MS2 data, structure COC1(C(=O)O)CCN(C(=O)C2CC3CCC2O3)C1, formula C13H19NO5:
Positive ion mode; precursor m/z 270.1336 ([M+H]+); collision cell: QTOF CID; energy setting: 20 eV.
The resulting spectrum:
BEGIN PEAKS
mz[79.055]=8
mz[97.065]=7
mz[100.076]=10
mz[125.061]=8
mz[146.082]=100
mz[172.061]=7
mz[252.123]=7
mz[270.133]=70
END PEAKS
CCS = 158.8
